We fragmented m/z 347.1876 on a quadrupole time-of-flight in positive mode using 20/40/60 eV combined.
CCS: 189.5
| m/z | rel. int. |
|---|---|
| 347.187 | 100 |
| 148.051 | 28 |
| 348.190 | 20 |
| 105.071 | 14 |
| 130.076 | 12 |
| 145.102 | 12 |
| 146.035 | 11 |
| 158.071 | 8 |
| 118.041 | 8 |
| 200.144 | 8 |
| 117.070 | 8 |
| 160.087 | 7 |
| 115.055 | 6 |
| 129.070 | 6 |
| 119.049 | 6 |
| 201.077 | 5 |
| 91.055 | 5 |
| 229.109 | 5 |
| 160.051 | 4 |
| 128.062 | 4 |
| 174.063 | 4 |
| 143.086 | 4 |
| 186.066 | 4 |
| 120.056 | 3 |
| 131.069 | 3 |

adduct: [M+H]+
candidate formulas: C18H31FOS2 (+0.8 ppm), C21H22N4O (+2.8 ppm), C13H23F5N4O (+3.2 ppm), C13H29ClF2N4S (+9.7 ppm); 43 CHNOPSFCl formulas within 10 ppm
formula: C21H22N4O
smiles: Cc1ccccc1C1CC(N(C(=O)c2cnc3cn[nH]c3c2)C2CC2)C1
name: N-cyclopropyl-N-[3-(2-methylphenyl)cyclobutyl]-1H-pyrazolo[4,3-b]pyridine-6-carboxamide
